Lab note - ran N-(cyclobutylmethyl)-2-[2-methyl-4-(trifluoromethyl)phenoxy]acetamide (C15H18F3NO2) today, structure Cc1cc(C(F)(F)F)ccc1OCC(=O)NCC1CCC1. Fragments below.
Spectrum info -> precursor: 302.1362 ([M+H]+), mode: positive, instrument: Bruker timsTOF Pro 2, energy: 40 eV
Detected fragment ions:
STRONG [>30%]: 159.0424 [C8H6F3+], 189.0531 [C9H8F3O+]
MEDIUM [5-30%]: 109.0456, 141.0518, 161.0581 [C8H8F3+]
WEAK [<5%]: 112.0765 [C6H10NO+], 177.0527 [C8H8F3O+]
